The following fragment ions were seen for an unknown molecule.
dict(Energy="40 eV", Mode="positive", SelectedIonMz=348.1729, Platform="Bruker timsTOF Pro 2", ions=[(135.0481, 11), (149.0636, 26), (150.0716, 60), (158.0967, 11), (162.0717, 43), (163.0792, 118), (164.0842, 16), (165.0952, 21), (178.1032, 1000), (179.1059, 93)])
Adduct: [M+H]+
Neutral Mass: 347.1645
Precursor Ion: C18H23FN3O3+
Fragments: 178.1032 C11H13FN+; 163.0792 C10H10FN+; 162.0717 C10H9FN+; 150.0716 C9H9FN+
Formula: C18H22FN3O3
Rdbe: 9
Smiles: COC1(c2nnc(CN3CCCc4ccc(F)c(C)c43)o2)CCOC1
